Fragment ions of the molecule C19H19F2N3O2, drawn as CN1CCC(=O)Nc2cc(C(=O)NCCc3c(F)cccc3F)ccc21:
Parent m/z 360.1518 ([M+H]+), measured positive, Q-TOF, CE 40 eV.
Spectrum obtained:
above 30% of base peak: 135.0922 / 141.0515 / 203.0821
5-30%: 121.0453 / 107.0733 / 133.0764 / 177.1024 / 120.0684 / 101.0390 / 159.0922 / 175.0865 / 119.0606
Collision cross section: 186.2
